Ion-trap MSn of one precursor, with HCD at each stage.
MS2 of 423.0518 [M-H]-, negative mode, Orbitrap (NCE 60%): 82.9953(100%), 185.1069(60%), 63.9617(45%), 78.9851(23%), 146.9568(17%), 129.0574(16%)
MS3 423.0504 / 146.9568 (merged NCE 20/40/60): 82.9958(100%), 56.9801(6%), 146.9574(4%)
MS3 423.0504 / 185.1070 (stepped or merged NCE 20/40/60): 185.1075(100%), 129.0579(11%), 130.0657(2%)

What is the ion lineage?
C18H19N2O4S3-, minus C14H16N2O2S gives C4H3O2S2-
C18H19N2O4S3-, minus C6H6O4S3 gives C12H13N2-
- Formula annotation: C18H20N2O4S3
- Candidate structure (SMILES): O=S1(=O)CC(NCCc2c[nH]c3ccccc23)C(S(=O)(=O)c2cccs2)C1
